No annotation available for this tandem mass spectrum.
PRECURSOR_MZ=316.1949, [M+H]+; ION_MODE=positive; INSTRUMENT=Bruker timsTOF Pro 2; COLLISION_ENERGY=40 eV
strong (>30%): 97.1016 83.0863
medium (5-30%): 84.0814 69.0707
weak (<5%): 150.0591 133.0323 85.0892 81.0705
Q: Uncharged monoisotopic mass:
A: 315.1868
Q: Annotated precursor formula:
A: C16H30NO3S+
Q: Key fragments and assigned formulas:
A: 97.1016 C7H13+, 83.0863 C6H11+, 69.0707 C5H9+
Q: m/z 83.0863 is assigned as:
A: C6H11+
Q: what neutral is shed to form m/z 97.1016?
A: C9H17NO3S
Q: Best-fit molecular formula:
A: C16H29NO3S
Q: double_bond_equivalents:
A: 3
Q: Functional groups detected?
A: amide
Q: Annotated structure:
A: CCCCC1CCC(C(=O)NCCC2CS(=O)(=O)C2)CC1
Q: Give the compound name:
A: 4-butyl-N-[2-(1,1-dioxo-1lambda6-thietan-3-yl)ethyl]cyclohexane-1-carboxamide
